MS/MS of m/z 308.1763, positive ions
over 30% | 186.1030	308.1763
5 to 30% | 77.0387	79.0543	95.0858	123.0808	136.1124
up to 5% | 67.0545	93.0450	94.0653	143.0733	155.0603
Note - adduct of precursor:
[M+H]+
Monoisotopic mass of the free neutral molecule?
307.1685
Formulas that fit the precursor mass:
C19H21N3O (+1.8 ppm), C15H27ClFNO2 (-7.9 ppm), C13H26ClN3O3 (+9.0 ppm), C16H25N3OS (-9.1 ppm); 17 CHNOPSFCl formulas within 10 ppm
Neutral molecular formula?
C19H21N3O
Precursor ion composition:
C19H22N3O+
Main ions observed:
186.1030 C11H12N3+, 155.0603 C10H7N2+, 136.1124 C9H14N+, 123.0808 C8H11O+, 95.0858 C7H11+, 79.0543 C6H7+, 77.0387 C6H5+, 67.0545 C5H7+
Identify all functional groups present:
amide; benzene ring
SMILES:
CN(C(=O)C1C2CCCCC21)c1ccc(-c2ccccc2)nn1
Instrument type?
Bruker timsTOF Pro 2
Energy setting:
stepped 20/40/60 eV
CCS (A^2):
180.2
